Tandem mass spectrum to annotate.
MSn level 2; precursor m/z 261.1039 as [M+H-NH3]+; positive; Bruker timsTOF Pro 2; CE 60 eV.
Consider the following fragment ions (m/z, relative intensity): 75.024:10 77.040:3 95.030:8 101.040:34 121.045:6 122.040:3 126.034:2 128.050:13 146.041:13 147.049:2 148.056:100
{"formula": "C14H16FN3O2", "smiles": "CCN(CC(N)=O)C(=O)Cc1c[nH]c2ccc(F)cc12"}
